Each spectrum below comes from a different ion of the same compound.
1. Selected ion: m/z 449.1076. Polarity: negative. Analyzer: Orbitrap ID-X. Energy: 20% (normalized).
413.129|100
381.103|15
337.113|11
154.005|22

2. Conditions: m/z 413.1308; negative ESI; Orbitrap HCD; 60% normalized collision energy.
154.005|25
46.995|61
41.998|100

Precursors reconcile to 414.1382 from 449.1076 as [M+Cl]-, 414.1381 from 413.1308 as [M-H]-.
formula: C19H27ClN2O4S
fragments: from the [M+Cl]- precursor, 413.129 C19H26ClN2O4S-; 381.103 C18H22ClN2O3S-
smiles: COC(=O)C(CCSC)NC(=O)C(CC(C)C)NC(=O)c1ccc(Cl)cc1
